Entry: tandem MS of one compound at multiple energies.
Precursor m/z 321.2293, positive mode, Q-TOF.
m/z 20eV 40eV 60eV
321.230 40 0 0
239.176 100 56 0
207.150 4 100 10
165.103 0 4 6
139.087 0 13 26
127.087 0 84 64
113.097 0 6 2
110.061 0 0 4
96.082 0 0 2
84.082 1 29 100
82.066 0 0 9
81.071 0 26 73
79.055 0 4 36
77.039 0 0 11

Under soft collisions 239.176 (C13H23N2O2+) leads; under hard collisions 84.082 (C5H10N+) leads.
adduct	[M+H]+
formula	C17H28N4O2
smiles	COC1CCCCC1NC(=O)N1CCCC1Cn1ccnc1C
